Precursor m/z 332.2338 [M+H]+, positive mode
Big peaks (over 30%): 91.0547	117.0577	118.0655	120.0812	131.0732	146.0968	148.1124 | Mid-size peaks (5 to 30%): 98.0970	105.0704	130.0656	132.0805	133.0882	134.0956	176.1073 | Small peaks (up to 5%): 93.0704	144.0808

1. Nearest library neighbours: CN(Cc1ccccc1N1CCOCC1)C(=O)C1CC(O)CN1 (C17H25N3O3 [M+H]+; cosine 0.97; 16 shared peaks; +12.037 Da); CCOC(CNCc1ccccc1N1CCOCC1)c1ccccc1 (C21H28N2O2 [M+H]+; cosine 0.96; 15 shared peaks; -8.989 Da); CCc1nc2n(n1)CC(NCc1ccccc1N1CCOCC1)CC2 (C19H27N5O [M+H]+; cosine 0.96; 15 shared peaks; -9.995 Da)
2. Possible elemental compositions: C19H29N3O2 (+1.6 ppm), C17H34NO3P (-3.3 ppm), C14H29F4N3O (+5.6 ppm), C17H28F3N3 (+9.0 ppm), C15H25N9 (+9.8 ppm); 13 CHNOPSFCl formulas within 10 ppm
3. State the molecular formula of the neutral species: C19H29N3O2
4. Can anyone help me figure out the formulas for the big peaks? 148.1124 C10H14N+, 146.0968 C10H12N+, 132.0805 C9H10N+, 131.0732 C9H9N+, 120.0812 C8H10N+, 118.0655 C8H8N+, 117.0577 C8H7N+, 91.0547 C7H7+
5. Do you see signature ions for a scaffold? 91.0547 = benzyl/tropylium
6. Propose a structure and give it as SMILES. CN(Cc1ccccc1N1CCOCC1)C(=O)C1(C)CCCNC1
7. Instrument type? Bruker timsTOF Pro 2
8. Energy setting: 60 eV
9. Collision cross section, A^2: 180.0
